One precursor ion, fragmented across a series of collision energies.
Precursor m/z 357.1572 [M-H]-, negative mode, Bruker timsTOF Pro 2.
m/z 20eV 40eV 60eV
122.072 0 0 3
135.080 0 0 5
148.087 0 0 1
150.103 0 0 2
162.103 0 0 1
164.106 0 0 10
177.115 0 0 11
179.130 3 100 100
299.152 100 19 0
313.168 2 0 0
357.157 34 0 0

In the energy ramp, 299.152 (C16H19N4O2-) starts as the base peak and 179.130 (C9H15N4-) ends as it.
{"formula": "C18H22N4O4", "smiles": "CCc1nc(C2CCN(C(=O)c3ccc(OCC(=O)O)cc3)CC2)n[nH]1"}
